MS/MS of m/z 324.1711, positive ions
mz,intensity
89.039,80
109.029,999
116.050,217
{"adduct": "[M+H]+", "neutral_mass": "323.1634", "formula": "C19H21N3O2", "smiles": "Cc1ccc(C(=O)N2CCCN(Cc3ccc(C#N)cc3)CC2)o1", "name": "4-{[4-(5-methylfuran-2-carbonyl)-1,4-diazepan-1-yl]methyl}benzonitrile", "instrument": "Bruker timsTOF Pro 2", "collision_energy": "60 eV", "ccs": "181.0"}
